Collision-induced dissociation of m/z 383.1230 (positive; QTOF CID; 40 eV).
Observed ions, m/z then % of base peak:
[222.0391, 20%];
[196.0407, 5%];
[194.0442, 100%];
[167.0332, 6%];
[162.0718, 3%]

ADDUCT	[M+H]+
CANDIDATE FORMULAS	C21H19FN2O2S (+1.6 ppm), C11H20FN6O6P (-2.3 ppm), C10H16F6N6O3 (-8.1 ppm), C11H23FO13 (+9.0 ppm), C11H22F4N4O2S2 (+9.7 ppm); 155 CHNOPSFCl formulas within 10 ppm
FORMULA	C21H19FN2O2S
SMILES	Cc1sc(=O)n(CC(=O)N2CCCc3ccccc32)c1-c1ccc(F)cc1
